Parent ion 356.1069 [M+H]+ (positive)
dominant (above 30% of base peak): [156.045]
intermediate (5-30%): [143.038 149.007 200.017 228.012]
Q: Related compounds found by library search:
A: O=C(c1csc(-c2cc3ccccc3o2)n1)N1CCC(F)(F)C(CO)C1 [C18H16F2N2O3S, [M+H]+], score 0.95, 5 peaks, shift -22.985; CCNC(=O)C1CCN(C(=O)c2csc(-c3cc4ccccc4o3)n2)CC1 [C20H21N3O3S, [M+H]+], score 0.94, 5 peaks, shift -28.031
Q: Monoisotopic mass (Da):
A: 355.0991
Q: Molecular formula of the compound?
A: C18H17N3O3S
Q: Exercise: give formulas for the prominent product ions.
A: 228.012 C12H6NO2S+, 200.017 C11H6NOS+
Q: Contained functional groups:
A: amide; benzene ring; pyrrolidine; furan; thiazole
Q: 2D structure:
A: c1ccc2cc(-c3nc(C(=O)N4CCCC4C(=O)NC)cs3)oc2c1
Q: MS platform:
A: Bruker timsTOF Pro 2
Q: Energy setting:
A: 60 eV
Q: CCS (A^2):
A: 184.5
